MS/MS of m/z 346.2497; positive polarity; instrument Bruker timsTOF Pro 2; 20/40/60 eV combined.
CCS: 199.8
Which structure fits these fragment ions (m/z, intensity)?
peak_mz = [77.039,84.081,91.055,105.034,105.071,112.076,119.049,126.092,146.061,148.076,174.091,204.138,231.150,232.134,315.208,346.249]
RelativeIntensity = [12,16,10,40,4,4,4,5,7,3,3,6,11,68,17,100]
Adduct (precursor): [M+H]+. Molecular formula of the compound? C20H31N3O2. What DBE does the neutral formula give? 7. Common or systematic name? 1-{4-[(2,6-dimethylmorpholin-4-yl)methyl]benzoyl}-N-methylpiperidin-3-amine. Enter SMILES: c1(C(=O)N2CCCC(NC)C2)ccc(CN2CC(C)OC(C)C2)cc1.
